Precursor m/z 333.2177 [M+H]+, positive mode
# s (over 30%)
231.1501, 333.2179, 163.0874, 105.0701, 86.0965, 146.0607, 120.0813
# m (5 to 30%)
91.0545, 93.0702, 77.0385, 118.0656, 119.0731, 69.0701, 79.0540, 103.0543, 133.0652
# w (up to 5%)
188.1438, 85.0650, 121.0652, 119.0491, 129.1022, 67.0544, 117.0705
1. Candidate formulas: C19H28N2O3 (+1.3 ppm), C9H26F2N8O3 (+2.5 ppm), C19H31ClF2 (+6.6 ppm); 18 CHNOPSFCl formulas within 10 ppm
2. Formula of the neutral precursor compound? C19H28N2O3
3. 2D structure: CC(NC(=O)NCc1ccc(COC2CCOCC2)cc1)C1CC1
4. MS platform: Bruker timsTOF Pro 2
5. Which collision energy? stepped 20/40/60 eV
6. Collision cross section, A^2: 189.3
